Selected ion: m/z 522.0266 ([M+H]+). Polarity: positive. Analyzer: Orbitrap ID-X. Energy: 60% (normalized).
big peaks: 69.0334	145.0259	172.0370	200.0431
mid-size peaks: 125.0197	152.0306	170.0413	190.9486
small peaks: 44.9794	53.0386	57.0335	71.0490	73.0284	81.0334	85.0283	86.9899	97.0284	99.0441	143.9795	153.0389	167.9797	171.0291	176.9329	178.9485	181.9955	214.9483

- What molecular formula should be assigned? C20H16Cl2F3N3O4S
- Substructures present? alcohol; thioether; benzene ring; aryl fluoride; aryl chloride
- Which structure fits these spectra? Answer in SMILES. OCC1OC(Sc2ccc(Cl)c(Cl)c2)C(O)C(n2cc(-c3cc(F)c(F)c(F)c3)nn2)C1O
